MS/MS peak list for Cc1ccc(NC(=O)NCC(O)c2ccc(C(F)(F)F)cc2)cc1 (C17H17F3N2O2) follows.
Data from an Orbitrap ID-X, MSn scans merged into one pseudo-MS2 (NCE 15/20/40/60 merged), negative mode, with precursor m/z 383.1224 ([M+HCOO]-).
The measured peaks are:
MZ	int	assignment
41.9984	0.900	CNO-
44.9976	0.021
68.9957	0.080	CF3-
145.0270	0.398	C7H4F3-
155.0314	0.088	C8H5F2O-
182.0422	0.081	C9H6F2NO-
202.0483	1.000	C9H7F3NO-
230.0426	0.282
337.1157	0.149	C17H16F3N2O2-
